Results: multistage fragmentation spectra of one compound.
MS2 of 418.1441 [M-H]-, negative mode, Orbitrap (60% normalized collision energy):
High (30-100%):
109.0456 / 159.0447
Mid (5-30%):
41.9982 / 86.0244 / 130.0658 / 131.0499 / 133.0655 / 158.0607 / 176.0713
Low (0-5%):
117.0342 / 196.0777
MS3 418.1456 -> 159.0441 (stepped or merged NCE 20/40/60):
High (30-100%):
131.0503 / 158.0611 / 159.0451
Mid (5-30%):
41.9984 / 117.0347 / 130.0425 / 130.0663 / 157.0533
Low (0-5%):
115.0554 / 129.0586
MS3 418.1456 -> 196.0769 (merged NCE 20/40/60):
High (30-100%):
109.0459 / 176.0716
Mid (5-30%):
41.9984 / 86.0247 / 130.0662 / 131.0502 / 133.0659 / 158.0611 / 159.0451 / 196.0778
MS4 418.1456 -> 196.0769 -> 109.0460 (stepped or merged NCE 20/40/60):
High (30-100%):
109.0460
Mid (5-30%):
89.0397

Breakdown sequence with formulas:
C25H21FNO4- -(C15H14FNO2)-> C10H7O2-
Formula: C25H22FNO4. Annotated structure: CC(Cc1ccccc1F)(NC(=O)OCC1c2ccccc2-c2ccccc21)C(=O)O.
